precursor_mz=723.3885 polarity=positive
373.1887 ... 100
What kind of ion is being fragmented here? [2M+Na]+. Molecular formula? C22H26N2O2. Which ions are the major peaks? 373.1887 C22H26N2NaO2+. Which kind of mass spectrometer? Bruker timsTOF Pro 2. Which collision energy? 40 eV. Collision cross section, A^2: 252.1.
